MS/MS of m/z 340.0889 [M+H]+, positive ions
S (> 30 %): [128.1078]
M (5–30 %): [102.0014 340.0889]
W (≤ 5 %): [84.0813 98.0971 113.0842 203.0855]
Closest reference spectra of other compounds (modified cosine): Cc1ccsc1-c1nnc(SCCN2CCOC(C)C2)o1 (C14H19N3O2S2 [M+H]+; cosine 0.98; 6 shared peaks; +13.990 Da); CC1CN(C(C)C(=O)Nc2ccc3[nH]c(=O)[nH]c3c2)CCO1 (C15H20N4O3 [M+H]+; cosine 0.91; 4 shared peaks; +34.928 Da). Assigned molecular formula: C15H18ClN3O2S. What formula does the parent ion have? C15H19ClN3O2S+. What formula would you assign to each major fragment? 128.1078 C7H14NO+. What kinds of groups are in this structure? tertiary amine; thioether; benzene ring; morpholine; aryl chloride. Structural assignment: CC1CN(CCSc2nnc(-c3ccccc3Cl)o2)CCO1. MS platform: Bruker timsTOF Pro 2. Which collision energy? 20/40/60 eV combined. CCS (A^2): 176.7.
